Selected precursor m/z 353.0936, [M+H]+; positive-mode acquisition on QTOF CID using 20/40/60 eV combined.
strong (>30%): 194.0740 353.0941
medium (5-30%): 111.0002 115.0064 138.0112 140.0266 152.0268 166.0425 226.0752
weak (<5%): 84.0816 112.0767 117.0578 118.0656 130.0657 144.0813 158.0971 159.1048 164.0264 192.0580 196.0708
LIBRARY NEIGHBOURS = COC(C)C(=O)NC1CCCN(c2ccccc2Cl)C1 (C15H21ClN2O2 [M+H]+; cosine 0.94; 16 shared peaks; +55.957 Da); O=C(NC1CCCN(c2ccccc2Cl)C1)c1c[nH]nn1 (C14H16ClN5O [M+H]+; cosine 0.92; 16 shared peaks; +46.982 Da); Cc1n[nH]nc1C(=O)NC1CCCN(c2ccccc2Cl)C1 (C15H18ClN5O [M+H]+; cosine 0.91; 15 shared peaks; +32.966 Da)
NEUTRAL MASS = 352.0858
CANDIDATE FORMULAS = C10H15F2N6O4P (+0.8 ppm), C16H18Cl2N4O (+1.6 ppm), C16H14F2N2O5 (-2.1 ppm), C19H16ClF3O (+6.1 ppm), C16H14F6O2 (-9.9 ppm); 126 CHNOPSFCl formulas within 10 ppm
FORMULA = C16H18Cl2N4O
FRAGMENTS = 194.0740 C11H13ClN+, 166.0425 C9H9ClN+, 152.0268 C8H7ClN+, 140.0266 C7H7ClN+, 138.0112 C7H5ClN+, 130.0657 C9H8N+, 115.0064 C4H4ClN2+, 111.0002 C6H4Cl+
DIAGNOSTIC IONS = 84.0816 = tetrahydropyridinium (piperidine type)
SMILES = C(=O)(Cn1cc(Cl)cn1)NC1CCCN(c2ccccc2Cl)C1
